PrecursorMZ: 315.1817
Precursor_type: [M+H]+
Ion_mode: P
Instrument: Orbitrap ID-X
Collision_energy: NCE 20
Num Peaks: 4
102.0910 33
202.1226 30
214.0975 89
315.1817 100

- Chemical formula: C17H22N4O2
- How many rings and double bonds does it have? 9
- What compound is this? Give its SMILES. C(NC(=O)Nc1c(C)nn(-c2ccccc2)c1C)C1CCCO1
